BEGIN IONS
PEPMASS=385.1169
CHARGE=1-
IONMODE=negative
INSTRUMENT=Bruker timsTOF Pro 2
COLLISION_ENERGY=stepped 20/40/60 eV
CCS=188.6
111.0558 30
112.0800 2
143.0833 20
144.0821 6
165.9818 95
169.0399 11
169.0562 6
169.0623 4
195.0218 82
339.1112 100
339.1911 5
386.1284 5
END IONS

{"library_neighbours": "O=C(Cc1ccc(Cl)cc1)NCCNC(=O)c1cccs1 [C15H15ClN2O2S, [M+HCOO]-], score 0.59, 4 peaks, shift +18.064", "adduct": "[M+HCOO]-", "neutral_mass": "340.1190", "candidate_formulas": "C16H21ClN2O4 (-0.8 ppm), C10H16N10O2S (+2.5 ppm), C11H21ClF4N2O3 (+3.0 ppm), C8H19F3N4O7 (-5.5 ppm), C12H16F4N4O3 (+8.4 ppm); 71 CHNOPSFCl formulas within 10 ppm", "formula": "C16H21ClN2O4", "smiles": "CCOc1c(Cl)cccc1CC(=O)N1CC(OC)CC1C(N)=O"}
